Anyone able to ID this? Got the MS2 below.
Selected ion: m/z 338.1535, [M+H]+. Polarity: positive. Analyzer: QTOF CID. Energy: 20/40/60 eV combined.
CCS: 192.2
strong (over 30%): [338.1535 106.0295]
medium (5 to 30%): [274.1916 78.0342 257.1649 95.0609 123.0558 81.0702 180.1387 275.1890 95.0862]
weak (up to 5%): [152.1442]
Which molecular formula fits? C16H23N3O3S. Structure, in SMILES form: NS(=O)(=O)c1cc(C(=O)N2CCC(CC3CCCC3)C2)ccn1.
